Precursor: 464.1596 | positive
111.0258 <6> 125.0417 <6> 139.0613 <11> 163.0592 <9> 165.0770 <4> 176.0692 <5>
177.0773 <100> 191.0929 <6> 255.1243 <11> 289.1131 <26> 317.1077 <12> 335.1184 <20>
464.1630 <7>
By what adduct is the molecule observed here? [M+H]+. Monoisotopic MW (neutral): 463.1526. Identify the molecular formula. C20H25N5O6S. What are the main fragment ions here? 335.1184 C15H19N4O3S+; 317.1077 C15H17N4O2S+; 191.0929 C9H11N4O+; 177.0773 C8H9N4O+; 176.0692 C8H8N4O+; 139.0613 C5H7N4O+; 125.0417 C7H9S+; 111.0258 C6H7S+. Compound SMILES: [nH]1c(N)nc(=O)c2c1NCC(CCc1sc(C(=O)NC(CCC(=O)O)C(=O)O)cc1C)C2. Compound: Pelitrexol. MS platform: Orbitrap ID-X. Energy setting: stepped or merged NCE 20/30/60.
